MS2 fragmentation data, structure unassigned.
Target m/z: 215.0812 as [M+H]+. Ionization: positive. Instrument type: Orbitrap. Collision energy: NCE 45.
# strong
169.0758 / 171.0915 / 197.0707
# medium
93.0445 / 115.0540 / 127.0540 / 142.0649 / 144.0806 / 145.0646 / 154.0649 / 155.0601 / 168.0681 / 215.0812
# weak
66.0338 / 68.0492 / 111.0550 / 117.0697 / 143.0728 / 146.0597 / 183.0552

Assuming [M+H]+, subtracting the adduct gives 215.0812 - 1.0073 = 214.0739 Da for the neutral.
Neutral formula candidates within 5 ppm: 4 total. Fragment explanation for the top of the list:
C12H10N2O2 -1.4 ppm, 100%
C9H14ClF3 +1.5 ppm, 0%
C7H11ClN6 +2.6 ppm, 7%
C7H10F4N2O +4.7 ppm, 1%
Fragment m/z 169.0758 (C11H9N2+) is derivable from C12H10N2O2 only; C7H11ClN6 lacks the atoms for it.
Selected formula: C12H10N2O2 (error -1.4 ppm, RDBE 9).
With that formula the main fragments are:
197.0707 C12H9N2O+, loss of water (H2O)
171.0915 C11H11N2+, loss of carbon dioxide (CO2)
169.0758 C11H9N2+, loss of formic acid (or H2O + CO) (CH2O2)
168.0681 C11H8N2+, loss of CH3O2
154.0649 C11H8N+, loss of CH3NO2
111.0550 C5H7N2O+, loss of C7H4O
93.0445 C5H5N2+, loss of C7H6O2
Structural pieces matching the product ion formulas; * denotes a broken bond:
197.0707 *C(=O)c1ccnc(-c2ccccc2)c1N
171.0915 *c1ccnc(-c2ccccc2)c1N
169.0758 *c1ccnc(-c2ccccc2)c1N
168.0681 *c1ccnc(-c2ccccc2)c1N
Output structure Nc1c(C(=O)O)ccnc1-c1ccccc1, formula C12H10N2O2.
